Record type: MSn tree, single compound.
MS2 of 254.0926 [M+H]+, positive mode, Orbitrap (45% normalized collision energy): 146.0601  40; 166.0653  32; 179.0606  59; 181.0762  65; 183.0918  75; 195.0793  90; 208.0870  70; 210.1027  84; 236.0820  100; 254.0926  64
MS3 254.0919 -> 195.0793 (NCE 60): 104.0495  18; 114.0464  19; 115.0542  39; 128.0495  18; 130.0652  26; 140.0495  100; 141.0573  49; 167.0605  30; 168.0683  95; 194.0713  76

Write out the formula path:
C14H12N3O2+ -(C2H3O2)-> C12H9N3+
1. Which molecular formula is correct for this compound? C14H11N3O2
2. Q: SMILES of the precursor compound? Cn1nc(C(=O)O)c2c(-c3ccccc3)ccnc21
